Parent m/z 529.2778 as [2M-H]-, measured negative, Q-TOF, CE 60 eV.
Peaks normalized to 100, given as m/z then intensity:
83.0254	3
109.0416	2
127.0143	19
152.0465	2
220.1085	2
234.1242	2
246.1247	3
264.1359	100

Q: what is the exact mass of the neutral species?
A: 265.1426
Q: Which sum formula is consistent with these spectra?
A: C13H19N3O3
Q: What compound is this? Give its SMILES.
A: O=C(c1cc(=O)[nH][nH]1)N1CCOC2(CCCCC2)C1
Q: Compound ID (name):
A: 5-{1-oxa-4-azaspiro[5.5]undecane-4-carbonyl}-2,3-dihydro-1H-pyrazol-3-one
